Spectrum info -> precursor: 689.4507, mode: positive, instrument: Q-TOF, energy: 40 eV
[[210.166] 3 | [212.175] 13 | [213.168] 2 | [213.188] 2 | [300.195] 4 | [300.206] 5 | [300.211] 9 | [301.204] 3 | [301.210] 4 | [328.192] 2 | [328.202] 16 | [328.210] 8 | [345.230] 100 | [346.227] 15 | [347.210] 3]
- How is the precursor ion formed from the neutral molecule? [2M+H]+
- Neutral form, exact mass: 344.2212
- Empirical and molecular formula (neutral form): C19H28N4O2
- Functional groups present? amide; primary amine; tertiary amine; benzene ring; piperidine; piperazine
- Putative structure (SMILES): C1CN(C)CCN1C(=O)C1CCCN(C(=O)C(N)c2ccccc2)C1
